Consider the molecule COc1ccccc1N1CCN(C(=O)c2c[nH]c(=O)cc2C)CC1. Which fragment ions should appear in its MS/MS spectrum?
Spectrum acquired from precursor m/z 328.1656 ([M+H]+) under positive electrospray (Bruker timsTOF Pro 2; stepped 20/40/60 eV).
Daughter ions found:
80.050/5%[C5H6N+] 108.045/5%[C6H6NO+] 118.029/2%[C7H4NO+] 118.066/2%[C8H8N+] 120.045/6%[C7H6NO+] 136.040/100%[C7H6NO2+] 150.092/10%[C9H12NO+] 193.134/57%[C11H17N2O+] 328.166/25%[C18H22N3O3+]
Collision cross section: 183.2
